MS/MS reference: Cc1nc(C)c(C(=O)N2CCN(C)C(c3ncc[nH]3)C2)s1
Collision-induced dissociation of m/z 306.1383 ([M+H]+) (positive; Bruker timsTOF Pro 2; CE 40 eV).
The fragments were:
| M/Z | norm. int. | label |
| :--- | :--- | :--- |
| 69.045 | 5.8 | C3H5N2+ |
| 70.995 | 2.6 |  |
| 97.076 | 19.5 | C5H9N2+ |
| 98.084 | 15.7 | C5H10N2+ |
| 112.022 | 18.0 | C5H6NS+ |
| 140.017 | 100.0 | C6H6NOS+ |
| 164.094 | 5.5 |  |
| 197.075 | 7.9 | C9H13N2OS+ |
| 238.101 | 13.2 | C11H16N3OS+ |
Ion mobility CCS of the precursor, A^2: 169.2
